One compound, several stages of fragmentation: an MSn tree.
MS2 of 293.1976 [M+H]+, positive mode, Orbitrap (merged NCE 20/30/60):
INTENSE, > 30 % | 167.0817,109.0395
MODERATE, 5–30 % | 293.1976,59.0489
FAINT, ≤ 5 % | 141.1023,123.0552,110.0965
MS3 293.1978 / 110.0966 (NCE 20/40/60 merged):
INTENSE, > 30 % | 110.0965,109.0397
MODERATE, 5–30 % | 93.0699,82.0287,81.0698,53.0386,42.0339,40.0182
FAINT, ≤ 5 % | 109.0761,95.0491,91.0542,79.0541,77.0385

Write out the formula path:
C15H25N4O2+, minus C8H13N3O2 gives C7H12N+
Question: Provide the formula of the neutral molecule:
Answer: C15H24N4O2
Question: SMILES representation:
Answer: COCCn1ncc(C(=O)N2CC3CCCC3(N)C2)c1C
